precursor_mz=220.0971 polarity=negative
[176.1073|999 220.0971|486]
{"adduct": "[M-H]-", "formula": "C12H15NO3", "fragments": "176.1073 C11H14NO-", "rdbe": "6", "smiles": "CC(C)(C)NC(=O)c1ccc(C(=O)O)cc1", "instrument": "Orbitrap ID-X", "collision_energy": "NCE 20%"}
